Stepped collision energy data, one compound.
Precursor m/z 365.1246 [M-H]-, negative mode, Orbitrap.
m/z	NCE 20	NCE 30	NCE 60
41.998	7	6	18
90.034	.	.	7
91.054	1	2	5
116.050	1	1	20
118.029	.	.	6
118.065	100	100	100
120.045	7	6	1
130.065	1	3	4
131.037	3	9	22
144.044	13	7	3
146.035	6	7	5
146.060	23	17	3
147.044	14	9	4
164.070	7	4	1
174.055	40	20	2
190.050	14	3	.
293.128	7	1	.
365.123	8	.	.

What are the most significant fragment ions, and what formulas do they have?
146.060 C9H8NO-, 144.044 C9H6NO-, 118.065 C8H8N-, 116.050 C8H6N-, 41.998 CNO-
Which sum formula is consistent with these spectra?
C19H18N4O4
2D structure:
CC(C(=O)NC(Cc1ccccc1)C(=O)O)n1nnc2ccccc2c1=O
